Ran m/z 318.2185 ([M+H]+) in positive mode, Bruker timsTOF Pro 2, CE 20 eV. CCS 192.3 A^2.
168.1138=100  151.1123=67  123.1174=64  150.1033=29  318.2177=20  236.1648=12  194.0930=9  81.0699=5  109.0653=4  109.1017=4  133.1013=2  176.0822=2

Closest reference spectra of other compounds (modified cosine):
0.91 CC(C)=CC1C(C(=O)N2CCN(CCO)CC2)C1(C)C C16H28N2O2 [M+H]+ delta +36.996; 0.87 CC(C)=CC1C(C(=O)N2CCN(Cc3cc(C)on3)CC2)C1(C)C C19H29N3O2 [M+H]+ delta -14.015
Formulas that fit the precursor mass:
C15H28FN3O3 (-0.8 ppm), C18H27N3O2 (+2.8 ppm), C13H28ClN7 (+5.5 ppm), C11H24FN9O (+7.7 ppm), C23H27N (-9.9 ppm); 13 CHNOPSFCl formulas within 10 ppm
Formula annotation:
C18H27N3O2
Structure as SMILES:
CC(C)=CC1C(C(=O)NC2CCOC2c2cnn(C)c2)C1(C)C
